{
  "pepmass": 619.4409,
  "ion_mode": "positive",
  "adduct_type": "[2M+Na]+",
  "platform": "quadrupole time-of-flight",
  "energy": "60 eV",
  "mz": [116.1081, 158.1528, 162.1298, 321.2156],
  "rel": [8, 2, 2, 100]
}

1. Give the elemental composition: C16H30N2O3
2. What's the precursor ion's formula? C32H60N4NaO6+
3. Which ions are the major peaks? 321.2156 C16H30N2NaO3+; 116.1081 C6H14NO+
4. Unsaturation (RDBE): 3
5. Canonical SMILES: COC1CCC(NC(=O)NC2CCC(OC(C)C)CC2)C1
